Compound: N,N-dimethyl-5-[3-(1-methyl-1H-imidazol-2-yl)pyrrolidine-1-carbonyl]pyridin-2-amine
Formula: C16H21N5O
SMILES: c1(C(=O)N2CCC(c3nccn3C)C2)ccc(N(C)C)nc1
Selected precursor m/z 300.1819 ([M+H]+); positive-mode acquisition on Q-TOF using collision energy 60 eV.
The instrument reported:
    m/z 77.0394 ab 75
    m/z 78.0345 ab 65
    m/z 79.0428 ab 317
    m/z 80.0505 ab 103
    m/z 92.0500 ab 101
    m/z 93.0455 ab 22
    m/z 93.0577 ab 142
    m/z 94.0657 ab 1000
    m/z 104.0500 ab 46
    m/z 105.0449 ab 57
    m/z 106.0532 ab 192
    m/z 120.0679 ab 28
    m/z 121.0767 ab 138
    m/z 149.0715 ab 766
